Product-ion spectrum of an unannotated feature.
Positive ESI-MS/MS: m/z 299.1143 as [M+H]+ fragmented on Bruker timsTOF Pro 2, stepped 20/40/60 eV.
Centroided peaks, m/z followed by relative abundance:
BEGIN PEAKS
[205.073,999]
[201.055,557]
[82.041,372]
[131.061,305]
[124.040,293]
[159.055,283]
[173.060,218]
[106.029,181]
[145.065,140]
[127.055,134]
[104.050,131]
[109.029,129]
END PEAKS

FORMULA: C15H14N4O3
GROUPS: amide; benzene ring; furan
SMILES: O=C(NCc1c[nH]nn1)c1occc1COc1ccccc1
